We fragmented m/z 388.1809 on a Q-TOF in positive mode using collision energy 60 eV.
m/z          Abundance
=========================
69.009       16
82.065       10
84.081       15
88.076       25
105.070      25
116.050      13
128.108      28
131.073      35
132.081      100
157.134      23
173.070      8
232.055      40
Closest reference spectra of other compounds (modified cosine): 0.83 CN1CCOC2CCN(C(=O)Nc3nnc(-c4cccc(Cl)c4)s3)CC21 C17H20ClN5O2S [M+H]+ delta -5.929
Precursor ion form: [M+H]+
What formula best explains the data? C19H25N5O2S
Can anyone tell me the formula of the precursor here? C19H26N5O2S+
Annotate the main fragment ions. 232.055 C11H10N3OS+; 157.134 C8H17N2O+; 128.108 C7H14NO+; 105.070 C8H9+; 88.076 C4H10NO+; 84.081 C5H10N+; 82.065 C5H8N+; 69.009 C2HN2O+
Fingerprint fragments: 84.081 = tetrahydropyridinium (piperidine type)
Name: N-[5-(3,5-dimethylphenyl)-1,3,4-thiadiazol-2-yl]-4-methyl-octahydro-2H-pyrido[4,3-b][1,4]oxazine-6-carboxamide
Tentative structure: Cc1cc(C)cc(-c2nnc(NC(=O)N3CCC4OCCN(C)C4C3)s2)c1
